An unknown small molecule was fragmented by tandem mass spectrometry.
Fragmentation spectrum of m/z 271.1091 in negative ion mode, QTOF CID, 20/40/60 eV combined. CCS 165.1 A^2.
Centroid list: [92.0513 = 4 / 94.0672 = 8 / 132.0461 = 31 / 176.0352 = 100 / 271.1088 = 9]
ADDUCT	[M-H]-
FORMULA	C15H16N2O3
SMILES	C(#N)C1(C(=O)Nc2cc(C(=O)O)ccc2C)CCCC1
